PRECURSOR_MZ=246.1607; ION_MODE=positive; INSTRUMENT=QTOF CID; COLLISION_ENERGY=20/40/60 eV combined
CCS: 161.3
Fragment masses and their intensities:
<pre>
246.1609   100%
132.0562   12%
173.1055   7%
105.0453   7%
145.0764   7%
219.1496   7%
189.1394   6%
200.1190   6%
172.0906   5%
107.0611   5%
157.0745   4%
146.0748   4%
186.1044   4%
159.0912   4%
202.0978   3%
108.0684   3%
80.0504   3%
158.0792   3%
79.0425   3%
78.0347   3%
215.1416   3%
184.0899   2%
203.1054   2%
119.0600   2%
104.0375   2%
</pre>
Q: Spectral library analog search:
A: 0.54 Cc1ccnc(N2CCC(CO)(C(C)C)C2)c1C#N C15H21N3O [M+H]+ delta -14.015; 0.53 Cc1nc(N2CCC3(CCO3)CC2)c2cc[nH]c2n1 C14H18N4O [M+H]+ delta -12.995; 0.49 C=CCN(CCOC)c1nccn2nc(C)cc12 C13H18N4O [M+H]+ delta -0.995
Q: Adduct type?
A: [M+H]+
Q: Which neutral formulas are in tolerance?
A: C14H19N3O (+2.5 ppm), C12H24NO2P (-4.3 ppm), C9H19F4N3 (+7.8 ppm), C7H16FN9 (+8.8 ppm); 6 CHNOPSFCl formulas within 10 ppm
Q: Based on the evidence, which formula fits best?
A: C14H19N3O
Q: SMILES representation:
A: CC(C)C1(CO)CCN(c2cnccc2C#N)C1
Q: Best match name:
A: 3-[3-(hydroxymethyl)-3-(propan-2-yl)pyrrolidin-1-yl]pyridine-4-carbonitrile
